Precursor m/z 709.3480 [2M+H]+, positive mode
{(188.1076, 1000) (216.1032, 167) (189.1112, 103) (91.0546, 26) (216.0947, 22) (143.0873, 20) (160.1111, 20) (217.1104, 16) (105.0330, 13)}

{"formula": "C19H22N4O3", "fragments": "216.1032 C13H14NO2+; 188.1076 C12H14NO+", "diagnostic_ions": "91.0546 = benzyl/tropylium", "smiles": "Cn1cc(NC(=O)C(c2ccccc2)N2CCCCC2=O)cc1C(N)=O", "instrument": "Bruker timsTOF Pro 2", "collision_energy": "60 eV", "ccs": "265.7"}
